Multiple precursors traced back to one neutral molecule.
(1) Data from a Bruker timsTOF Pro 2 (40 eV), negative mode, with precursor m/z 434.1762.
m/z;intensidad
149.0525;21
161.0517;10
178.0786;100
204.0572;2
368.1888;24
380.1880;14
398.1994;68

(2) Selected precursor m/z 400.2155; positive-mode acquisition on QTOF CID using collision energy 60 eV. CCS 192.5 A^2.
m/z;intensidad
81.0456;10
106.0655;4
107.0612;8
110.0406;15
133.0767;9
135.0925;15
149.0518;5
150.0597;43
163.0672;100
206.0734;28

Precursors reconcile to 399.2068 from 434.1762 as [M+Cl]-; 399.2082 from 400.2155 as [M+H]+.
formula: C21H26FN5O2
fragments: from the [M+H]+ precursor, 206.0734 C10H9FN3O+, 163.0672 C9H8FN2+, 150.0597 C8H7FN2+, 149.0518 C8H6FN2+, 106.0655 C7H8N+
smiles: CC(C)n1nccc1C1OCCCC1C(=O)NCCc1nc2cc(F)ccc2[nH]1
